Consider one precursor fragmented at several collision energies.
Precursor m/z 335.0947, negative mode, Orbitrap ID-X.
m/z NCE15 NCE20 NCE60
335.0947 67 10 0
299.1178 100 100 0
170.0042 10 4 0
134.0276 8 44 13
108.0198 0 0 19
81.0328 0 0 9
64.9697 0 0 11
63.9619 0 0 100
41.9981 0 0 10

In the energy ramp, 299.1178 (C12H19N4O3S-) starts as the base peak and 63.9619 (O2S-) ends as it.
Which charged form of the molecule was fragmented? [M+Cl]-. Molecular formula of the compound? C12H20N4O3S. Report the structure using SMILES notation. C1CN(C(=O)Nc2cnn(C(C)(C)C)c2)CCS1(=O)=O.
